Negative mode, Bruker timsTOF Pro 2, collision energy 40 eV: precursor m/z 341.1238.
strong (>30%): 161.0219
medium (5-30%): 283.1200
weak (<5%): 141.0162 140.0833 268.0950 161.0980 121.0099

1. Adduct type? [M-H]-
2. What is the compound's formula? C15H17F3N4O2
3. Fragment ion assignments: 283.1200 C15H15N4O2-; 161.0219 C7H4F3O-; 141.0162 C7H3F2O-
4. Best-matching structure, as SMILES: CC(C)c1nc(NC(=O)COc2ccc(C(F)(F)F)cc2)n(C)n1
